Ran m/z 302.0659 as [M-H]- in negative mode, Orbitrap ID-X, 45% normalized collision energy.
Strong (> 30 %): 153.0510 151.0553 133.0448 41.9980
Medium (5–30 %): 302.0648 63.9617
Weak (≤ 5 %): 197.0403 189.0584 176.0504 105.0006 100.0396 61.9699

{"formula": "C13H15F2NO3S", "precursor_ion": "C13H14F2NO3S-", "fragments": "153.0510 C9H7F2-, 133.0448 C9H6F-, 63.9617 O2S-, 41.9980 CNO-", "diagnostic_ions": "41.9980 = cyanate", "name": "5-Cyclopropyl-2,4-difluoro-N-(propylsulfonyl)benzamide", "smiles": "C(C)CS(=O)(=O)NC(=O)c1cc(C2CC2)c(F)cc1F"}
